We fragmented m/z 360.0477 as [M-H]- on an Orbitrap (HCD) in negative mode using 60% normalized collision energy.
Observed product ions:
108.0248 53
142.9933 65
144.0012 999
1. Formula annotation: C15H17ClFNO4S
2. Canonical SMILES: CCOC(=O)C1=CCCCC1S(=O)(=O)Nc1ccc(F)cc1Cl
